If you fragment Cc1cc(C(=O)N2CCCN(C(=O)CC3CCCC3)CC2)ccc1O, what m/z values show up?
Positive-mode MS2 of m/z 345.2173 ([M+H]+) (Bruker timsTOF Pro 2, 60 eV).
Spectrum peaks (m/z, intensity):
77.039 : 508
79.054 : 327
83.086 : 71
101.108 : 222
107.050 : 406
121.077 : 58
135.045 : 999
177.114 : 107
305.121 : 87
Collision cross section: 185.4
